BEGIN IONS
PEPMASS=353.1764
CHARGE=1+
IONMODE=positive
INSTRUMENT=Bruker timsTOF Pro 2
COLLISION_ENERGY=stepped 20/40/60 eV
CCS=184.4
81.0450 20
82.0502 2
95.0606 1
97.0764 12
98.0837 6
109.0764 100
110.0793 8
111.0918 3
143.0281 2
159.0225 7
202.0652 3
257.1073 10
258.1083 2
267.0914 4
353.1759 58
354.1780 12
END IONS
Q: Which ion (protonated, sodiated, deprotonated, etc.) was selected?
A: [M+H]+
Q: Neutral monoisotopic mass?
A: 352.1681
Q: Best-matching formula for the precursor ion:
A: C15H25N6O2S+
Q: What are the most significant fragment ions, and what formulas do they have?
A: 257.1073 C10H17N4O2S+, 159.0225 C5H7N2O2S+, 109.0764 C6H9N2+, 97.0764 C5H9N2+, 81.0450 C4H5N2+
Q: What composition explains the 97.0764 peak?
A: C5H9N2+
Q: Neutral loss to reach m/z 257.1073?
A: C5H8N2
Q: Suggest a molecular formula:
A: C15H24N6O2S
Q: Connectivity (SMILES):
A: CCn1ccnc1CN1CCN(S(=O)(=O)c2cn(C)c(C)n2)CC1
Q: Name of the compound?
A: 1-[(1,2-dimethyl-1H-imidazol-4-yl)sulfonyl]-4-[(1-ethyl-1H-imidazol-2-yl)methyl]piperazine
